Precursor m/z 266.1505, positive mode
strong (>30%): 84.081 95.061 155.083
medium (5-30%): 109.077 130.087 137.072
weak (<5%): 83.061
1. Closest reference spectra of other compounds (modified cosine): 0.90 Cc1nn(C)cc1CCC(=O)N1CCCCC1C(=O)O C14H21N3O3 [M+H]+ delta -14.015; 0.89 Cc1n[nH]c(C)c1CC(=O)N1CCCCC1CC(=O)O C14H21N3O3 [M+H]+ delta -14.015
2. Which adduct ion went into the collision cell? [M+H]+
3. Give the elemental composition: C13H19N3O3
4. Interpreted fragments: 130.087 C6H12NO2+, 95.061 C5H7N2+, 84.081 C5H10N+
5. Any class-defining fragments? 84.081 = tetrahydropyridinium (piperidine type)
6. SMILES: C1(C(=O)O)CCCCN1C(=O)CCc1ccnn1C
7. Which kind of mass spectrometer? Bruker timsTOF Pro 2
8. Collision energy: 40 eV
9. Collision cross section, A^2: 159.4
